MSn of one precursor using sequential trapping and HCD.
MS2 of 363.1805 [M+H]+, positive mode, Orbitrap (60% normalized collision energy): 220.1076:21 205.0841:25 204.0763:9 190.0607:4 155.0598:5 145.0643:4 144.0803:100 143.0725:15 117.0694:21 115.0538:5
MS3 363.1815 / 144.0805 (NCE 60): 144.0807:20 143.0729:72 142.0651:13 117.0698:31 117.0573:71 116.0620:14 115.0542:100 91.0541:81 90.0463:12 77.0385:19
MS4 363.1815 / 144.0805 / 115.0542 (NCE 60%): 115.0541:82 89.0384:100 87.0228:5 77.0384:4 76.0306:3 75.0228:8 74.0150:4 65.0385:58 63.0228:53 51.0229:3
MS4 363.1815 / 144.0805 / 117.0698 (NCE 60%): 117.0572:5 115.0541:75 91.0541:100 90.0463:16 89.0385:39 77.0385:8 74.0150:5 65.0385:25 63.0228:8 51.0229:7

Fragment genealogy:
C21H23N4O2+, minus C11H13N3O2 gives C10H10N+, minus CH3N gives C9H7+
C21H23N4O2+, minus C11H13N3O2 gives C10H10N+, minus CHN gives C9H9+
- So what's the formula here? C21H22N4O2
- What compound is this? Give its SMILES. c12c(C(=O)NCCc3c[nH]c4ccccc34)cc(C(C)C)nc1onc2C
